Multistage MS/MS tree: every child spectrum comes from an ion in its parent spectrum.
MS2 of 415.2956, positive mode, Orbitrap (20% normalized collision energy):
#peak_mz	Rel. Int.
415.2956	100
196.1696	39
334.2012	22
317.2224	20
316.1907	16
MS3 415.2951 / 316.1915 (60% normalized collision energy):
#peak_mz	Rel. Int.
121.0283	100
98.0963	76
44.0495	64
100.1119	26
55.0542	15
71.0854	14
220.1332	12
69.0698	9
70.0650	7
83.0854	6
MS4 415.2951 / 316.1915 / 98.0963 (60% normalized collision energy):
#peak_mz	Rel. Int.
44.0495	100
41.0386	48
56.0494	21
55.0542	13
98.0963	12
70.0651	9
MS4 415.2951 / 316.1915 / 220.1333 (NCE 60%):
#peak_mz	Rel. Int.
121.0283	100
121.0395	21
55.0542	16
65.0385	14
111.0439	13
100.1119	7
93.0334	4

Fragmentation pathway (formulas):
C25H39N2O3+, minus C6H13N gives C19H26NO3+, minus C13H14O3 gives C6H12N+
C25H39N2O3+, minus C6H13N gives C19H26NO3+, minus C6H8O gives C13H18NO2+
1. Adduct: [M+H]+
2. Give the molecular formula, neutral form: C25H38N2O3
3. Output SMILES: CCC(CC)C(=O)N1CCCC(COc2ccc(C(=O)N3CCC(C)CC3)cc2)C1
4. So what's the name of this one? 2-ETHYL-1-(3-{[4-(4-METHYLPIPERIDINE-1-CARBONYL)PHENOXY]METHYL}PIPERIDIN-1-YL)BUTAN-1-ONE
